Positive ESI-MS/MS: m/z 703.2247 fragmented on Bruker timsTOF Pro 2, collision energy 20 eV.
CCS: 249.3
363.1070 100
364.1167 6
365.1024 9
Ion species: [2M+Na]+
Composition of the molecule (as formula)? C15H18F2N4OS
Looking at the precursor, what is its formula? C30H36F4N8NaO2S2+
